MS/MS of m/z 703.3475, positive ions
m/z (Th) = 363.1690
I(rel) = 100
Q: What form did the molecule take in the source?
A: [2M+Na]+
Q: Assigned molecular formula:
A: C20H24N2O3
Q: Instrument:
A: Bruker timsTOF Pro 2
Q: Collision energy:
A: 20 eV
Q: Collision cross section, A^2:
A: 260.0
